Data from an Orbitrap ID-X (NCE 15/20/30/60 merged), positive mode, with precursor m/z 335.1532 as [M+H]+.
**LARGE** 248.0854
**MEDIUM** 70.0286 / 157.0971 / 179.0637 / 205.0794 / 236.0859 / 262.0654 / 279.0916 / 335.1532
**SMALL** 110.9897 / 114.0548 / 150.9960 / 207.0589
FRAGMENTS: 248.0854 C12H14N3OS+, 236.0859 C11H14N3OS+, 205.0794 C11H13N2S+, 179.0637 C9H11N2S+, 157.0971 C7H13N2O2+, 114.0548 C5H8NO2+, 70.0286 C3H4NO+
FORMULA: C16H22N4O2S
RDBE: 8
GROUPS: urea, morpholine, thiophene, pyrazole
SMILES: Cc1nn(CCNC(=O)N2CCOCC2)c(C)c1-c1ccsc1
